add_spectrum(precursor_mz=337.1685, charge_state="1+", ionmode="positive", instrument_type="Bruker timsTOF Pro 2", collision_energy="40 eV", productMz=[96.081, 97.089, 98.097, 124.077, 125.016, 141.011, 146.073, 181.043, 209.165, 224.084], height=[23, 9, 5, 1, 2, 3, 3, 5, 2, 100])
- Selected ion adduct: [M+H]+
- Candidate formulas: C18H25ClN2O2 (+2.3 ppm), C17H30Cl2O2 (-3.2 ppm), C12H24N4O7 (-9.7 ppm); 45 CHNOPSFCl formulas within 10 ppm
- Which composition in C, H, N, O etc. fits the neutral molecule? C18H25ClN2O2
- What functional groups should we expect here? amide, tertiary amine, benzene ring, piperidine, aryl chloride
- Output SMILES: O=C(CN1CCC(Oc2ccccc2Cl)CC1)NCC1CCC1
